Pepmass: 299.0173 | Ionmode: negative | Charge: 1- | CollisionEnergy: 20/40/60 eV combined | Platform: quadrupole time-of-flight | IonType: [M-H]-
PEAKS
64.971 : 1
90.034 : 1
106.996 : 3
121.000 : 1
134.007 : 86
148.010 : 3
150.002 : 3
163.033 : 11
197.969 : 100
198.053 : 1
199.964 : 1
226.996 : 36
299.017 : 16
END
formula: C11H12N2O4S2
groups: carboxylic acid; sulfonamide; benzene ring; thiazole
smiles: CC(C(=O)O)N(C)S(=O)(=O)c1ccc2ncsc2c1
